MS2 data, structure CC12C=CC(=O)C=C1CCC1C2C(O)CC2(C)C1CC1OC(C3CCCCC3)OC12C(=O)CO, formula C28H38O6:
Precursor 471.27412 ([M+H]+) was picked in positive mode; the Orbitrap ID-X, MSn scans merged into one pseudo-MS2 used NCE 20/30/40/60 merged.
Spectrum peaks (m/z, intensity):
83.08529 19 C6H11+
121.06467 20 C8H9O+
128.06198 22 C10H8+
147.08036 100 C10H11O+
152.06198 42 C12H8+
158.07260 26 C11H10O+
171.08047 39 C12H11O+
173.09618 70 C12H13O+
176.06210 19
178.07775 24 C14H10+
225.12752 44 C16H17O+
323.16511 19 C21H23O3+
